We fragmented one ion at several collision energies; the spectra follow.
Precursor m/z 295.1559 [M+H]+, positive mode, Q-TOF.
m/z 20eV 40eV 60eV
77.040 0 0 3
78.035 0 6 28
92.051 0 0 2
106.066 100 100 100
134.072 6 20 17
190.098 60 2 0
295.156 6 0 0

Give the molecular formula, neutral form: C17H18N4O. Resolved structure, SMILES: CCC(=O)Nc1nc2ccccc2n1CCc1ccccn1. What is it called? N-{1-[2-(pyridin-2-yl)ethyl]-1H-1,3-benzodiazol-2-yl}propanamide.
